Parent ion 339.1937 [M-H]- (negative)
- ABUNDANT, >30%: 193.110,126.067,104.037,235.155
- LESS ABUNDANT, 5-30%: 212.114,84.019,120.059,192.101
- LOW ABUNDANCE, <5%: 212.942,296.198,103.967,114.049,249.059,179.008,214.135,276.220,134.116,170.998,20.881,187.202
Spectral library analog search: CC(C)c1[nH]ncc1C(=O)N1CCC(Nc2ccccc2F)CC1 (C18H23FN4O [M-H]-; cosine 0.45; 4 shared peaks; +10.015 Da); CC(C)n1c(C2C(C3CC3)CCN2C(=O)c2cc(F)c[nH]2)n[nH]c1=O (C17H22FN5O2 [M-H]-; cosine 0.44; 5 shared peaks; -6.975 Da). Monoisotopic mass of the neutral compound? 340.2012. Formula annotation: C18H24N6O. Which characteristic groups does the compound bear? tertiary amine, nitrile, pyrrolidine. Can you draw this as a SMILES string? CC(C)n1c(C2C(C3CC3)CCN2Cc2cc(C#N)c[nH]2)n[nH]c1=O. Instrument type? Bruker timsTOF Pro 2. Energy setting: 40 eV. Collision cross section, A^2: 191.4.
